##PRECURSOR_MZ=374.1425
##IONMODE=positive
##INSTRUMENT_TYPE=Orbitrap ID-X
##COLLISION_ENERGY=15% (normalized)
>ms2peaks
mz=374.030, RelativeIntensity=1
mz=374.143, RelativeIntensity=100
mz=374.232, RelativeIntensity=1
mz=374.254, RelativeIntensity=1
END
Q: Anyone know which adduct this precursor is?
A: [M+H]+
Q: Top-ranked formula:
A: C20H21ClFN3O
Q: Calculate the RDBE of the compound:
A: 11
